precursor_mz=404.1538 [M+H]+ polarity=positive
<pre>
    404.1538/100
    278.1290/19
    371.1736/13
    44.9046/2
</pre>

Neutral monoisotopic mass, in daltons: 403.1467. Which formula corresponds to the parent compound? C22H21N5OS. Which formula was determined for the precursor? C22H22N5OS+. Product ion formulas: 278.1290 C17H16N3O+. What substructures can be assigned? amide; thioether; benzene ring; imidazole; pyrimidine. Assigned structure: Cc1ccc(C(=O)Nc2ccc3c(c2)nc(CSc2nccc(C)n2)n3C)cc1. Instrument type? Orbitrap ID-X. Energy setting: 20% (normalized).
